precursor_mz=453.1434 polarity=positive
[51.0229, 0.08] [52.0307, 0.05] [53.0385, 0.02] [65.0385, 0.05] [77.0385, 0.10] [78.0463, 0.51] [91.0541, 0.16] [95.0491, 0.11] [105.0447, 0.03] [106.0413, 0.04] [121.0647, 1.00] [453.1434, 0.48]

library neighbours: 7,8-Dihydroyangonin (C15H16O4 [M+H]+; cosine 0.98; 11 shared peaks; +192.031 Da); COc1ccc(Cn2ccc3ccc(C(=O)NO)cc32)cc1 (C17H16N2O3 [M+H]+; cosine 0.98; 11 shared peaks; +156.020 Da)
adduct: [M+H]+
formula: C22H21ClN6O3
diagnostic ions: 121.0647 = methoxybenzyl; 91.0541 = benzyl/tropylium; 77.0385 = phenyl
smiles: COc1ccc(Cn2nc3[nH]c(=O)n(C)c(=O)c3c2-c2ccnc(NC3CC3)c2Cl)cc1
instrument: Orbitrap ID-X, MSn scans merged into one pseudo-MS2
collision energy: merged NCE 20/40/45/60
